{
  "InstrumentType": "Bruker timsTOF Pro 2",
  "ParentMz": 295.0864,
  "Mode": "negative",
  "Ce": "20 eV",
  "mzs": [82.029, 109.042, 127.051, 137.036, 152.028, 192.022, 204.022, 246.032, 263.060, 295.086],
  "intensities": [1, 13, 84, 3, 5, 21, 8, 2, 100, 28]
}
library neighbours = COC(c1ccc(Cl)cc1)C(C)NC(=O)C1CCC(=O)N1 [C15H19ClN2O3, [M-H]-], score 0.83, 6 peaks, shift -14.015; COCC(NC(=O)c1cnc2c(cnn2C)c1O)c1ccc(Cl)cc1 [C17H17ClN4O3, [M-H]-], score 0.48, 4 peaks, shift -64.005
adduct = [M-H]-
formula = C14H17ClN2O3
fragments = 263.060 C13H12ClN2O2-; 204.022 C11H7ClNO-; 192.022 C10H7ClNO-; 152.028 C8H7ClN-; 137.036 C6H5N2O2-; 127.051 C5H7N2O2-
smiles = COC(CNC(=O)C1CCC(=O)N1)c1cccc(Cl)c1
